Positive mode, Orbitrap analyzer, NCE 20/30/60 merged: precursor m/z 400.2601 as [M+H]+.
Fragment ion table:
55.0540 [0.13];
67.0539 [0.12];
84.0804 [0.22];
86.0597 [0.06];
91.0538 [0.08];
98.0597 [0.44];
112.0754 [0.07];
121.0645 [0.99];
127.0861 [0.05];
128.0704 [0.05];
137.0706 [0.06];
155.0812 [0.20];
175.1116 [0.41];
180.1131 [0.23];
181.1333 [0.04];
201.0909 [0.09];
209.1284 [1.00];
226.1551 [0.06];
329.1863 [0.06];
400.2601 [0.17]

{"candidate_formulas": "C14H35FN7O3P (+1.3 ppm), C23H33N3O3 (+1.6 ppm), C13H34FN9O2S (-3.0 ppm), C15H38ClN7OS (-4.7 ppm); 24 CHNOPSFCl formulas within 5 ppm", "formula": "C23H33N3O3", "fragments": "209.1284 C11H17N2O2+; 180.1131 C9H14N3O+; 175.1116 C12H15O+; 121.0645 C8H9O+; 98.0597 C5H8NO+", "diagnostic_ions": "91.0538 = benzyl/tropylium; 84.0804 = tetrahydropyridinium (piperidine type)", "smiles": "COc1cccc(CC(NC(=O)C2CCCN(C(=O)N3CCCC3)C2)C2CC2)c1"}
